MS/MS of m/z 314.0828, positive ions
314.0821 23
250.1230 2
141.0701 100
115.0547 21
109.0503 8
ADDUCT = [M+Na]+
NEUTRAL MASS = 291.0929
FORMULA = C15H17NO3S
FRAGMENTS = 141.0701 C11H9+; 109.0503 C4H8NNaO+
SMILES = c1ccc2c(CS(=O)(=O)C(C)C(=O)NC)cccc2c1
INSTRUMENT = Bruker timsTOF Pro 2
COLLISION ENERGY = stepped 20/40/60 eV
CCS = 236.1
